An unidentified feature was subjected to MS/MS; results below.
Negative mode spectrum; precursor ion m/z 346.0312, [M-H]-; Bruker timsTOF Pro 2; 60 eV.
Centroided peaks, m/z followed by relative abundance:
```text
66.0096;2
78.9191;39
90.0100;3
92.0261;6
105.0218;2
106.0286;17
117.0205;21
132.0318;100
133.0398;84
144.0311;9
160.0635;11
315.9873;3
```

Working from [M-H]-: M = 346.0312 + 1.0073 = 347.0385 Da.
Allowing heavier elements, C14H14BrN5O fits at +0.9 ppm (RDBE 10).
Candidate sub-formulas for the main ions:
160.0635 C7H6N5-, loss of C7H7BrO
144.0311 C6H2N5-, loss of C8H11BrO
132.0318 C5H2N5-, loss of C9H11BrO
117.0205 C5HN4-, loss of C9H12BrNO
78.9191 Br-, loss of C14H13N5O; bromide
Candidate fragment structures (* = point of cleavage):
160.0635 *C(C)Nc1ncnc2nc[nH]c12
144.0311 *C(*)Nc1ncnc2nc[nH]c12
132.0318 *Nc1ncnc2nc[nH]c12
117.0205 *c1ncnc2nc[nH]c12
Annotation: COc1cc(Br)ccc1C(C)Nc1ncnc2nc[nH]c12, C14H14BrN5O
